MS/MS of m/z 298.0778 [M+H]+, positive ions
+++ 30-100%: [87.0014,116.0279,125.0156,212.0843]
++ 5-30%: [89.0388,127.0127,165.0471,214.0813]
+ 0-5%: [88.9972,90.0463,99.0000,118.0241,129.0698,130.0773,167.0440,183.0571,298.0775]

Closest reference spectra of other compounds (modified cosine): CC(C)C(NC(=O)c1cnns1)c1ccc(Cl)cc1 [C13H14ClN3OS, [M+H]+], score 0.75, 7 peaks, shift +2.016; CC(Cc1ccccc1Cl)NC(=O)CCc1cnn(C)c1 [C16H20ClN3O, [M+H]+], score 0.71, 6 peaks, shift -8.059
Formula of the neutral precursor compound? C13H16ClN3OS
Which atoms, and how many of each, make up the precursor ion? C13H17ClN3OS+
Structure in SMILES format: CC(CO)(Cc1ccc(Cl)cc1)NCc1nncs1
Record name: 3-(4-chlorophenyl)-2-methyl-2-{[(1,3,4-thiadiazol-2-yl)methyl]amino}propan-1-ol
Which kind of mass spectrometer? Bruker timsTOF Pro 2
Which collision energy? 20/40/60 eV combined
Collision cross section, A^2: 167.0
